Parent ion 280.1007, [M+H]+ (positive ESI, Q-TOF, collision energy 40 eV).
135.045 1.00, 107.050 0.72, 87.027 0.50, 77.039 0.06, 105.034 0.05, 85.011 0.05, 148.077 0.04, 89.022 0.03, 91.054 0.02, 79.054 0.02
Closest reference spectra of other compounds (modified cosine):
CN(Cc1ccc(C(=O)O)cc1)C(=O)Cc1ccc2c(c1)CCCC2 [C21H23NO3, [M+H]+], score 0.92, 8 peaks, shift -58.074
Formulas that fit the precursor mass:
C12H11F2N5O (+0.9 ppm), C14H17NO3S (+1.8 ppm), C9H18ClN5OS (+4.9 ppm), C8H18N5O2PS (+5.5 ppm); 24 CHNOPSFCl formulas within 10 ppm
Elemental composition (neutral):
C14H17NO3S
Please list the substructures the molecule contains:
carboxylic acid, amide, thioether, benzene ring
Annotated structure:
C1CSCC1C(=O)N(C)Cc1ccc(C(=O)O)cc1
